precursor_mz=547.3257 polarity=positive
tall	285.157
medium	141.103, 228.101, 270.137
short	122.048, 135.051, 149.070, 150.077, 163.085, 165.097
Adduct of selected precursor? [2M+Na]+
Molecule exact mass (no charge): 262.1681
Top-ranked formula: C15H22N2O2
Which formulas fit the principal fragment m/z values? 285.157 C15H22N2NaO2+, 228.101 C14H14NO2+, 141.103 C7H13N2O+
What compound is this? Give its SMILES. Cc1cccc(C)c1OCC(C)NC(=O)N1CCC1
Assigned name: N-[1-(2,6-dimethylphenoxy)propan-2-yl]azetidine-1-carboxamide
Instrument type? Bruker timsTOF Pro 2
Energy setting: 60 eV
CCS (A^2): 225.2
